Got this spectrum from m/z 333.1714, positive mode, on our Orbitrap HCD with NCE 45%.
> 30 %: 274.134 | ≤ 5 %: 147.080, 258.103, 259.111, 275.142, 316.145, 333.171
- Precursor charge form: [M+H]+
- Precursor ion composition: C20H21N4O+
- Note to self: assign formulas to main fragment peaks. 274.134 C18H16N3+
- Name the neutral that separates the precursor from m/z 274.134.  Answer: C2H5NO
- Which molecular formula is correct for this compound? C20H20N4O
- What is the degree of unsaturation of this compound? 13
- List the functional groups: amide, benzene ring, imidazole
- Identify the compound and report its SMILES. Cc1ccc(-c2nc3n(C)c4ccccc4n3c2CCC(N)=O)cc1
- Molecule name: 3-[9-methyl-2-(4-methylphenyl)-9H-imidazo[1,2-a]benzimidazol-3-yl]propanamide
